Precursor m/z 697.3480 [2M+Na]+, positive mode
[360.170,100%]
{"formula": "C17H24FN3O3", "instrument": "Bruker timsTOF Pro 2", "collision_energy": "20 eV", "ccs": "257.9"}
